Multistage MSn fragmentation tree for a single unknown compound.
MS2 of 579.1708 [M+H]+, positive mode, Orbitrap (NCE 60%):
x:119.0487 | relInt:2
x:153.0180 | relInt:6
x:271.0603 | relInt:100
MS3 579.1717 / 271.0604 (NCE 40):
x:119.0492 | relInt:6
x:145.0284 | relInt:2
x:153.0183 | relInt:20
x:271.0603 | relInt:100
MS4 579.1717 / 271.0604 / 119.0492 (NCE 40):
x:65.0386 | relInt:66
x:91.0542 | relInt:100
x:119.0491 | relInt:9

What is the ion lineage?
C27H31O14+, minus C12H20O9 gives C15H11O5+, minus C7H4O4 gives C8H7O+
Question: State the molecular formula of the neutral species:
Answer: C27H30O14
Question: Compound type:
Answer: Flavonoids / Flavonoid glycosides
Question: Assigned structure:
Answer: CC1OC(OC2C(Oc3cc(O)c4c(=O)cc(-c5ccc(O)cc5)oc4c3)OC(CO)C(O)C2O)C(O)C(O)C1O
Question: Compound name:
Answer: Rhoifolin
